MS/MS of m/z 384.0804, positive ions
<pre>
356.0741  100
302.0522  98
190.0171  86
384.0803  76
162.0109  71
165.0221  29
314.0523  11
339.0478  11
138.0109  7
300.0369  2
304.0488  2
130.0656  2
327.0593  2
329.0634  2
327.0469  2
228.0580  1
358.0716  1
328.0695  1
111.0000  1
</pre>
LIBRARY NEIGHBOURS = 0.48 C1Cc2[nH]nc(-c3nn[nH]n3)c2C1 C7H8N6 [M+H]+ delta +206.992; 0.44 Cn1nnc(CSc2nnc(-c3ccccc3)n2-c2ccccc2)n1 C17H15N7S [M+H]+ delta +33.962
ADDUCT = [M+H]+
CANDIDATE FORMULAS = C20H15FNO4P (+2.2 ppm), C17H14ClN7S (+3.0 ppm), C18H14F4NO2P (+8.6 ppm); 170 CHNOPSFCl formulas within 10 ppm
FORMULA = C17H14ClN7S
RDBE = 14
SMILES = Cc1ccc(-n2c(SCc3nnn[nH]3)nnc2-c2cccc(Cl)c2)cc1
INSTRUMENT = Bruker timsTOF Pro 2
COLLISION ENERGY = 20 eV
CCS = 191.2
